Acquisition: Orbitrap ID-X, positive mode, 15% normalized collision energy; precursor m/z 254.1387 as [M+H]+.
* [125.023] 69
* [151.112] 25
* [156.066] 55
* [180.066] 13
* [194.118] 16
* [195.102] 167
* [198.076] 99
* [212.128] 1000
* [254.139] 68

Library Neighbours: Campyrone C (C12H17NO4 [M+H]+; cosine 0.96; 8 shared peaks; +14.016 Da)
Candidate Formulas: C13H19NO4 (+0.1 ppm), C11H21F2NOS (+0.9 ppm), C8H20ClN5O2 (+3.4 ppm); 5 CHNOPSFCl formulas within 5 ppm
Formula: C13H19NO4
Class: Pyranones and derivatives
Smiles: C(C)(CC)C(NC(C)=O)c1cc(OC)cc(=O)o1
Name: Campyrone A
Reported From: Aspergillus niger
